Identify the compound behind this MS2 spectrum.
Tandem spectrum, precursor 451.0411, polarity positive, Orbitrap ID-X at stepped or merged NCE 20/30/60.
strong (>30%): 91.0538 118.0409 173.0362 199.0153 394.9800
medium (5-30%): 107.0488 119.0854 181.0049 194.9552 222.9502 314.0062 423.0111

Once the [M+H]+ adduct is accounted for, M = 451.0411 - 1.0073 = 450.0338 Da.
Elemental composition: C19H20BrN2O4P, -1.3 ppm, RDBE 11.
Explained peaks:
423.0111 C17H17BrN2O4P+, loss of ethylene (C2H4)
394.9800 C15H13BrN2O4P+, loss of C4H8
222.9502 C8H4BrN2O+, loss of C11H17O3P
194.9552 C7H4BrN2+, loss of C12H17O4P
107.0488 C7H7O+, loss of C12H14BrN2O3P
91.0538 C7H7+, loss of C12H14BrN2O4P; benzyl/tropylium
Cleavage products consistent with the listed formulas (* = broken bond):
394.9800 *OP(=O)(Cc1ccc(C(=O)Nc2ccc(Br)cc2C#N)cc1)O*
222.9502 *C(=O)Nc1ccc(Br)cc1C#N
194.9552 *Nc1ccc(Br)cc1C#N
107.0488 *C(=O)c1ccc(*)cc1
The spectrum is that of Ibrolipim, C19H20BrN2O4P, SMILES CCOP(=O)(Cc1ccc(C(=O)Nc2ccc(Br)cc2C#N)cc1)OCC.
